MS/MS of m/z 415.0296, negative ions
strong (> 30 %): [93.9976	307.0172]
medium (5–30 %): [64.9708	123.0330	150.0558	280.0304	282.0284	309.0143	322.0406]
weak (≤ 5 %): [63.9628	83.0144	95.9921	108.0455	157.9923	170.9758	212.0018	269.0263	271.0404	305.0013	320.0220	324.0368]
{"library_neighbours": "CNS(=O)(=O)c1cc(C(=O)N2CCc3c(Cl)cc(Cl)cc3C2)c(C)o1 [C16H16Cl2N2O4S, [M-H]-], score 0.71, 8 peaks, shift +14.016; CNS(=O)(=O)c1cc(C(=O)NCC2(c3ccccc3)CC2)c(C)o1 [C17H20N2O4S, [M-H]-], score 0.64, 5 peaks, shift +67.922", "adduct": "[M-H]-", "candidate_formulas": "C17H18Cl2N2O4S (+1.1 ppm), C15H16F4O5S2 (-1.6 ppm), C22H13N2O3PS (-3.8 ppm), C11H12F3N4O8P (+5.7 ppm), C11H7ClF6N8O (+8.0 ppm); 313 CHNOPSFCl formulas within 10 ppm", "formula": "C17H18Cl2N2O4S", "rdbe": "9", "smiles": "CNS(=O)(=O)c1cc(C(=O)N2CCc3c(Cl)cc(Cl)cc3C2C)c(C)o1", "instrument": "Bruker timsTOF Pro 2", "collision_energy": "40 eV", "ccs": "202.8"}
